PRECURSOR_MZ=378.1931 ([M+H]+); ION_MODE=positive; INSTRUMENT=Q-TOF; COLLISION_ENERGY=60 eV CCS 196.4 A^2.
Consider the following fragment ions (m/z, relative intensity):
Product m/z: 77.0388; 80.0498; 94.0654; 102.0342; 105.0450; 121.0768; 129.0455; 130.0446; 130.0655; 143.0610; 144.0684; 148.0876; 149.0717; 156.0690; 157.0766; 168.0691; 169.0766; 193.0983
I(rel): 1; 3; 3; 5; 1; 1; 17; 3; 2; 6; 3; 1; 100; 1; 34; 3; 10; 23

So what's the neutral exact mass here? 377.1852
Give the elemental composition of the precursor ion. C21H24N5O2+
Fragment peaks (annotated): 193.0983 C10H13N2O2+; 157.0766 C10H9N2+; 149.0717 C8H9N2O+
Formula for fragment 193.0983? C10H13N2O2+
What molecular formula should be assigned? C21H23N5O2
Which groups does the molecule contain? amide, benzene ring, pyrazole
What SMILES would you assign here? CC1Cc2c(C(=O)N3CC(c4cnc5ccccc5n4)C3)nn(C)c2C(C)O1
